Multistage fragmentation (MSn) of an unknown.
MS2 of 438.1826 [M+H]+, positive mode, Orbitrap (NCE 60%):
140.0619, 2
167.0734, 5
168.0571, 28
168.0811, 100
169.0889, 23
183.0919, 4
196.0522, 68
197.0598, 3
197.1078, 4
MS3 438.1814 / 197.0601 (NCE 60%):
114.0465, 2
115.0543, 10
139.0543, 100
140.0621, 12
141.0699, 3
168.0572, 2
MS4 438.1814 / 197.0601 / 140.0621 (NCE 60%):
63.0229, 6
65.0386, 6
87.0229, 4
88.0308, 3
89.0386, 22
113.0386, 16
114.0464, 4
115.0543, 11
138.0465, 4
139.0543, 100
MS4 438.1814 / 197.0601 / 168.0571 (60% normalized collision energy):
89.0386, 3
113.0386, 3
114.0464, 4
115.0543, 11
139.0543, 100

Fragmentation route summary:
C27H24N3O3+, minus C14H15N3O gives C13H9O2+, minus C2HO2 gives C11H8+
C27H24N3O3+, minus C14H15N3O gives C13H9O2+, minus CHO gives C12H8O+
- MolecularFormula: C27H23N3O3
- Based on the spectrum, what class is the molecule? Biphenyls and derivatives
- Molecular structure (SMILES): CN(Cc1cccc(-c2ccncc2)c1)C(=O)Oc1ccc(-c2ccc(C(N)=O)cc2)cc1
